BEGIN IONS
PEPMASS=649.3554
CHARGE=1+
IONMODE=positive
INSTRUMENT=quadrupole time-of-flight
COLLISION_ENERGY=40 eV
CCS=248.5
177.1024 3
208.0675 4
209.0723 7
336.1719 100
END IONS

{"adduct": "[2M+Na]+", "neutral_mass": "313.1824", "formula": "C15H27N3O2S", "smiles": "N(C(=O)C(C)Sc1nc(C)c(C)n1CCOC)C(C)(C)C"}
